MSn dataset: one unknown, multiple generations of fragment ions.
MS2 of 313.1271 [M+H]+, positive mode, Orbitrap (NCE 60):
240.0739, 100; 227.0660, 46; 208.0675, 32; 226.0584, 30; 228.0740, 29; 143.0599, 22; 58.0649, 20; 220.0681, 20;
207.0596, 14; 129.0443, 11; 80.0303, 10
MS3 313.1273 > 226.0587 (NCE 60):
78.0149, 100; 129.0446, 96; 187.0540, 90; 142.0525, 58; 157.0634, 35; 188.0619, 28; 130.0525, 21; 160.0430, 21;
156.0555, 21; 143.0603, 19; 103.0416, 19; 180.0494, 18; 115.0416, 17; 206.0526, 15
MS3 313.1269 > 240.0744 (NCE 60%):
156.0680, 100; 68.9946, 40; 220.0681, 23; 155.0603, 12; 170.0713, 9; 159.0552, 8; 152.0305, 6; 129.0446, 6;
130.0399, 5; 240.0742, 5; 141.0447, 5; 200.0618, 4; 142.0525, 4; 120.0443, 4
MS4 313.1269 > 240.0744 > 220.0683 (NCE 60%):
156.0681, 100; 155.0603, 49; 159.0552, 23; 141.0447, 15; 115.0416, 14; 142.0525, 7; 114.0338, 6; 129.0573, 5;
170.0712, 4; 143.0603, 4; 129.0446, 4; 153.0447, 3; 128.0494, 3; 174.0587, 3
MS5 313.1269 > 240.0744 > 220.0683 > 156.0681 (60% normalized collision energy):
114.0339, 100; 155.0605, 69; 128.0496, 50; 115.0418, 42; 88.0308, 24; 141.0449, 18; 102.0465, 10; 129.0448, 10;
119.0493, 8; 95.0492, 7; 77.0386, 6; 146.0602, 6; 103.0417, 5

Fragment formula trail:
C14H16F3N4O+ -(C4H9NO)-> C10H7F3N3+
C14H16F3N4O+ -(C3H7NO)-> C11H9F3N3+ -(FH)-> C11H8F2N3+ -(CF2N)-> C10H8N2+
Predicted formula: C14H15F3N4O. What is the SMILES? CCNC(=O)CN(C)c1nc(C(F)(F)F)nc2ccccc12.
